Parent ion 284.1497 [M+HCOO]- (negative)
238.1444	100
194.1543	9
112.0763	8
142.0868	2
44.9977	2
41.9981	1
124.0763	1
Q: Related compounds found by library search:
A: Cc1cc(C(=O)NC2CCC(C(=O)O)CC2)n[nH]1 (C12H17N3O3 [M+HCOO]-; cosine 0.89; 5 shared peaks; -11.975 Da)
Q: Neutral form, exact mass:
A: 239.1521
Q: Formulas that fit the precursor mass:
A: C8H22ClN5O (+0.9 ppm), C7H22N5O2P (+1.6 ppm), C13H21NO3 (-2.7 ppm), C6H18FN7O2 (+3.7 ppm); 5 CHNOPSFCl formulas within 5 ppm
Q: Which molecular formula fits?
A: C13H21NO3
Q: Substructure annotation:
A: carboxylic acid; amide
Q: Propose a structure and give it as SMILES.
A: O=C(O)C1CCC(NC(=O)C2CCCC2)CC1
Q: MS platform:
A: Orbitrap ID-X
Q: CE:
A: stepped or merged NCE 15/20/60
